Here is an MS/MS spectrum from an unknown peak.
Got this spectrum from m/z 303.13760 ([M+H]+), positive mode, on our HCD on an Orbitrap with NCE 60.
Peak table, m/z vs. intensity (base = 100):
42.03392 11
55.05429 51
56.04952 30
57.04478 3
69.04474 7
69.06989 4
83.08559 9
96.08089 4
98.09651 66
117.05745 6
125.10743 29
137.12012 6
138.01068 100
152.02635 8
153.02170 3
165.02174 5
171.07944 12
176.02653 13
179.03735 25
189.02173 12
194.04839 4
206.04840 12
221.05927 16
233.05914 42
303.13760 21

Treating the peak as [M+H]+ leaves a neutral of 303.13760 - 1.0073 = 302.1303 Da.
20 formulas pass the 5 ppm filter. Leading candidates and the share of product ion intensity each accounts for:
C11H16F2N6O2 +0.1 ppm, 71%
C13H22N2O4S +1.0 ppm, 72%
C12H20FN4O2P -1.5 ppm, 80%
C16H19ClN4 +1.7 ppm, 100%
Result: C16H19ClN4 explains the most MS/MS signal at +1.7 ppm, RDBE 9.
Fragments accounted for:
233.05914 C11H10ClN4+, loss of C5H10
221.05927 C10H10ClN4+, loss of C6H10
206.04840 C10H9ClN3+, loss of C6H11N
189.02173 C10H6ClN2+, loss of C6H14N2
171.07944 C10H9N3+, loss of C6H11ClN
98.09651 C6H12N+, loss of C10H8ClN3
56.04952 C3H6N+, loss of C13H14ClN3
55.05429 C4H7+, loss of C12H13ClN4
42.03392 C2H4N+, loss of C14H16ClN3
These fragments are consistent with 3-(3-chlorophenyl)-6-methyl-5-(4-methylpiperidin-1-yl)-1,2,4-triazine, C16H19ClN4 (Cc1nnc(-c2cccc(Cl)c2)nc1N1CCC(C)CC1).
